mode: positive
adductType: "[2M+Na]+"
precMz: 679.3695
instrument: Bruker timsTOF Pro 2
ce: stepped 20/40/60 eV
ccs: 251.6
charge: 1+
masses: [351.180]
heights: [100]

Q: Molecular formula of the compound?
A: C18H24N4O2
Q: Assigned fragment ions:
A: 351.180 C18H24N4NaO2+
Q: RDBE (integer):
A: 9
Q: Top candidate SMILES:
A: c1ccc(-n2ccc(CCNC(=O)N3CCOC(C)(C)C3)n2)cc1
